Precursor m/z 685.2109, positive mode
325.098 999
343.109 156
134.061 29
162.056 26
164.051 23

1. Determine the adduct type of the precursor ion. [2M+H]+
2. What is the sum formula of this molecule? C18H15FN2O4
3. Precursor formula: C36H31F2N4O8+
4. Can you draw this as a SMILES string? O=C1CC(C(=O)NCc2cccc(C(=O)O)c2)c2ccc(F)cc2N1
5. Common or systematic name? 3-{[(7-fluoro-2-oxo-1,2,3,4-tetrahydroquinolin-4-yl)formamido]methyl}benzoic acid
6. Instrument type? Bruker timsTOF Pro 2
7. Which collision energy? 60 eV
8. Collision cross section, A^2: 235.4
